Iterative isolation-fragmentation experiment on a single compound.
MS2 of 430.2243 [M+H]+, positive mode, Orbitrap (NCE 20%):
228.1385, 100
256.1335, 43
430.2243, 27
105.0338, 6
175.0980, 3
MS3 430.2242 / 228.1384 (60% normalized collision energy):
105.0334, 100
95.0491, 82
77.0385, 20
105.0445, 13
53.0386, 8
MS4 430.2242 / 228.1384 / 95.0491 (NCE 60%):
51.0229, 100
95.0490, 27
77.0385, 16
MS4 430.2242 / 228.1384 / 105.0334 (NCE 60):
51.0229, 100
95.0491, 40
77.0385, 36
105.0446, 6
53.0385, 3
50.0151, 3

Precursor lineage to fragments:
C25H28N5O2+, minus C10H10N4O gives C15H18NO+, minus C8H13N gives C7H5O+
So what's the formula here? C25H27N5O2. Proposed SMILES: Cn1cnnc1-c1cccc(NC(=O)C2CC3CCCCC3N2C(=O)c2ccccc2)c1.
